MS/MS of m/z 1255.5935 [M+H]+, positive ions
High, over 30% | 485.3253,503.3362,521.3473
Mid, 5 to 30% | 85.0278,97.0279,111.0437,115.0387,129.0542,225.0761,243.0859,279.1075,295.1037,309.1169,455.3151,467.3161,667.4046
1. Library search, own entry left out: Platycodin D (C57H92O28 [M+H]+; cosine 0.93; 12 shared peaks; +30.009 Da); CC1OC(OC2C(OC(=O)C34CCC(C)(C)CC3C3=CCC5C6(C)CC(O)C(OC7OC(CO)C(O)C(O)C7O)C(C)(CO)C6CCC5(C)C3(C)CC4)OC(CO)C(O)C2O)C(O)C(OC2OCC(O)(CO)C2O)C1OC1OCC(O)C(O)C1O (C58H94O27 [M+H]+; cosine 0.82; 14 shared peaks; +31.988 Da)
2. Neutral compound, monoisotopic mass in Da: 1254.5881
3. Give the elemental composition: C58H94O29
4. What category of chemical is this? Lipids and lipid-like molecules / Prenol lipids
5. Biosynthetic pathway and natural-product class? Terpenoids; Triterpenoids
6. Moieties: ester; alcohol; glycoside
7. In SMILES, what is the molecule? CC1OC(OC2C(OC(=O)C34CCC(C)(C)CC3C3=CCC5C6(C)CC(O)C(OC7OC(COC8OC(CO)C(O)C(O)C8O)C(O)C(O)C7O)C(CO)(CO)C6CCC5(C)C3(C)CC4O)OCC(O)C2O)C(O)C(O)C1OC1OCC(O)C(O)C1O
8. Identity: Deapi-platycodin D3
9. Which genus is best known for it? Platycodon
10. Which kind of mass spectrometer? Orbitrap ID-X
11. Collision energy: 20% (normalized)
